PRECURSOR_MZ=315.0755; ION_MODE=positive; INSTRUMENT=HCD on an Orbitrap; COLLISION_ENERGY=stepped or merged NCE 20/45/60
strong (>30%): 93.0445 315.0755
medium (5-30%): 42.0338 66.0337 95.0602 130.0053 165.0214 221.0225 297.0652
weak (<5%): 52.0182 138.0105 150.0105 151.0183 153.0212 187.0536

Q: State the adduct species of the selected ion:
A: [M+H]+
Q: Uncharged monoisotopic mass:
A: 314.0683
Q: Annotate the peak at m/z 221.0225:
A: C9H6ClN4O+
Q: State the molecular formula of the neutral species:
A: C14H11ClN6O
Q: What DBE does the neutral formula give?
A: 12
Q: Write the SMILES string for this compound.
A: Cc1nccc(C(=O)Nc2ccn(-c3ncccc3Cl)n2)n1
